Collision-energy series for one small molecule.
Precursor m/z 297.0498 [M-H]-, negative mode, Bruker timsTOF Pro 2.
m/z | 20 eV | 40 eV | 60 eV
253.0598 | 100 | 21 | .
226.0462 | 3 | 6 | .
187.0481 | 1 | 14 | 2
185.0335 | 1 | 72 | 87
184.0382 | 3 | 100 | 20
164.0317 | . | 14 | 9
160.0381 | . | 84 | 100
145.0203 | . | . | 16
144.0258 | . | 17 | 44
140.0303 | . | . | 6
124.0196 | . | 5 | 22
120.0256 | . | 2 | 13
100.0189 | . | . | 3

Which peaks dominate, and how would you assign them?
253.0598 C12H8F3N2O-
Predicted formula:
C13H9F3N2O3
Annotated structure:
Cc1cc(=O)c(C(=O)O)nn1-c1cccc(C(F)(F)F)c1
